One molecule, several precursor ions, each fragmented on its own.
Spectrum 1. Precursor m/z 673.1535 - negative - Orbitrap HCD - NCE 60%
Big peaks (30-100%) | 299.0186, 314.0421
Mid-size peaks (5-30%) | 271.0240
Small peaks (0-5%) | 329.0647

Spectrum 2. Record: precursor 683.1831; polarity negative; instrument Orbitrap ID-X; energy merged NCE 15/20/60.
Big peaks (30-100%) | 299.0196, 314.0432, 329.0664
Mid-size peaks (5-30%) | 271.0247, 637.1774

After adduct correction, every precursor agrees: 638.1841 from 673.1535 as [M+Cl]-, 638.1849 from 683.1831 as [M+HCOO]-.
Formula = C29H34O16
Fragments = from the [M+Cl]- precursor, 314.0421 C16H10O7-, 299.0186 C15H7O7-, 271.0240 C14H7O6-
Smiles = c1(OC)cc(O)c2c(=O)c(OC3OC(COC4OC(C)C(O)C(O)C4O)C(O)C(O)C3O)c(-c3ccc(OC)c(O)c3)oc2c1
Name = Ombuoside
